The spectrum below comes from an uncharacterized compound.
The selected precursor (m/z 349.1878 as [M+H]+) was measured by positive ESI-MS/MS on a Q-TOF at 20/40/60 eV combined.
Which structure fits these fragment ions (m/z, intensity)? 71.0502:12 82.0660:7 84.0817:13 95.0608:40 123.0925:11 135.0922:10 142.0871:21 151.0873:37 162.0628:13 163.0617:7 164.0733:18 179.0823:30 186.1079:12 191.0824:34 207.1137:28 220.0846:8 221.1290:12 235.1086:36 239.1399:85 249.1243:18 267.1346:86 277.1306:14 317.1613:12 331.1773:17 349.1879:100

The [M+H]+ assignment implies a neutral mass of 349.1878 - 1.0073 = 348.1805 Da.
There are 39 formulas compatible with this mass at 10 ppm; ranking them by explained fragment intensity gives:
C17H24N4O4 +2.2 ppm, 91%
C10H21FN10O3 +6.6 ppm, 89%
C10H24N10O2S +0.2 ppm, 85%
Note: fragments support C17H24N4O4 best. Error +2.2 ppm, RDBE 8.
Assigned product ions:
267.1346 C13H19N2O4+, loss of C4H6N2
239.1399 C12H19N2O3+, loss of C5H6N2O
235.1086 C12H15N2O3+, loss of C5H10N2O
151.0873 C8H11N2O+, loss of C9H14N2O3
95.0608 C5H7N2+, loss of C12H18N2O4
Substructures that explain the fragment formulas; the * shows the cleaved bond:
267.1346 *Cc1cc(C(=O)N2CC(COC)OC(C)(C)C2)no1
239.1399 *Cc1cc(C(=O)N2CC(C*)OC(C)(C)C2)no1
235.1086 *Cc1cc(C(=O)N2CC(C*)OC(C)(C)C2)no1
95.0608 *Cn1cc(C)cn1
The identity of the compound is COCC1CN(C(=O)c2cc(Cn3cc(C)cn3)on2)CC(C)(C)O1, formula C17H24N4O4.
